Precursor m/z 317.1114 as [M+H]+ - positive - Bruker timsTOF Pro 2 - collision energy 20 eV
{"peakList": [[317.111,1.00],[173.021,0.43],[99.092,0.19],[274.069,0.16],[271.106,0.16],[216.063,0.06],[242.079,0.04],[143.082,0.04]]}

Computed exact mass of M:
316.1035
State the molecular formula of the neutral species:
C14H15F3N2O3
Best-matching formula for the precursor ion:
C14H16F3N2O3+
Peak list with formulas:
274.069 C12H11F3NO3+; 173.021 C8H4F3O+; 99.092 C5H11N2+
Common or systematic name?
2-{4-[3-(trifluoromethyl)benzoyl]piperazin-1-yl}acetic acid
Annotation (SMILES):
O=C(O)CN1CCN(C(=O)c2cccc(C(F)(F)F)c2)CC1
